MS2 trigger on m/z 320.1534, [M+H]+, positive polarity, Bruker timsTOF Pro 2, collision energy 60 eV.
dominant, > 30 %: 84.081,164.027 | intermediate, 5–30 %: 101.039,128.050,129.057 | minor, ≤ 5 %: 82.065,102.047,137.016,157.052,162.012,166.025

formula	C17H22ClN3O
smiles	CN(C)C1(C)CCN(C(=O)Cc2c[nH]c3cc(Cl)ccc23)C1
